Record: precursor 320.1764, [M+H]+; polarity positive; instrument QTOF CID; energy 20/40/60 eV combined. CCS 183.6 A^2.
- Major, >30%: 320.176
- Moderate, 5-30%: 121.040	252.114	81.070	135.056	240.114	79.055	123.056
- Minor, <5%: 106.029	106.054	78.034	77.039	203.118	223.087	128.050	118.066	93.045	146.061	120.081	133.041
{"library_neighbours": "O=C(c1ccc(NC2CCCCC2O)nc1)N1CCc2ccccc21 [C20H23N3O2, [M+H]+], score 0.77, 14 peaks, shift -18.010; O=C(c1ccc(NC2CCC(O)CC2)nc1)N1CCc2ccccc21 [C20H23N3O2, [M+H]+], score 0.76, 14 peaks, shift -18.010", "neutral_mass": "319.1685", "formula": "C20H21N3O", "diagnostic_ions": "77.039 = phenyl", "groups": "amide, benzene ring, pyridine, piperidine, pyrrolidine", "smiles": "O=C(c1ccc(N2CC3CCC2C3)nc1)N1CCc2ccccc21", "name": "1-(6-{2-azabicyclo[2.2.1]heptan-2-yl}pyridine-3-carbonyl)-2,3-dihydro-1H-indole"}
